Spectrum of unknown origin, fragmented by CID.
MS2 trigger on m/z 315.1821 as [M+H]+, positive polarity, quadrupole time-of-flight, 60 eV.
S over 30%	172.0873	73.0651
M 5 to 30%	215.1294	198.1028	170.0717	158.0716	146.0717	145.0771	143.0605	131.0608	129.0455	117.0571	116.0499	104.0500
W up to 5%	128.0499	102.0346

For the [M+H]+ case the neutral comes to 315.1821 - 1.0073 = 314.1748 Da.
10 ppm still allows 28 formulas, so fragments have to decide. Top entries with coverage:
C8H24FN8O2P +1.4 ppm, 77%
C17H22N4O2 +1.7 ppm, 100%
C15H27N2O3P -3.5 ppm, 75%
C9H26N6O4S +3.8 ppm, 68%
The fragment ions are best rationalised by C17H22N4O2 (delta +1.7 ppm, RDBE 9).
Assign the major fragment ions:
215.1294 C12H15N4+, loss of C5H8O2
198.1028 C12H12N3+, loss of C5H11NO2
172.0873 C10H10N3+, loss of C7H13NO2
146.0717 C8H8N3+, loss of C9H15NO2
131.0608 C8H7N2+, loss of C9H16N2O2
129.0455 C8H5N2+, loss of C9H18N2O2
73.0651 C4H9O+, loss of C13H14N4O
Matched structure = 2-methoxy-2-methyl-1-[4-(phthalazin-1-yl)piperazin-1-yl]propan-1-one, C17H22N4O2, COC(C)(C)C(=O)N1CCN(c2nncc3ccccc23)CC1
